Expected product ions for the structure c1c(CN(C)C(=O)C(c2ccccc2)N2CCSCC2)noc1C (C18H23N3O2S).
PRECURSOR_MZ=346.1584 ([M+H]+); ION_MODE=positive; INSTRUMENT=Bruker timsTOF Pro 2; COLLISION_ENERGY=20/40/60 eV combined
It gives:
346.1589 26 C18H24N3O2S+
243.1133 6 C14H15N2O2+
215.1183 7 C13H15N2O+
201.1027 11 C12H13N2O+
194.0814 6
192.0852 100 C11H14NS+
164.0534 22 C9H10NS+
136.0222 15
132.0813 4 C9H10N+
118.0654 3 C8H8N+
96.0448 6 C5H6NO+
91.0545 5 C7H7+
Ion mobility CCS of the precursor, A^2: 182.1
